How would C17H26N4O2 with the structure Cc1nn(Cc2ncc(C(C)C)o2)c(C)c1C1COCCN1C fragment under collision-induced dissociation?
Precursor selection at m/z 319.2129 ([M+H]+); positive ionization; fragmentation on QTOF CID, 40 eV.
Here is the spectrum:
124.0765 = 100
82.0661 = 28
123.0925 = 25
96.0819 = 24
164.1188 = 20
94.0661 = 14
81.0585 = 8
79.0553 = 7
109.0769 = 7
139.0879 = 7
80.0512 = 7
246.1614 = 5
195.1370 = 4
262.1558 = 3
77.0397 = 3
97.0655 = 3
CCS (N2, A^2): 184.1
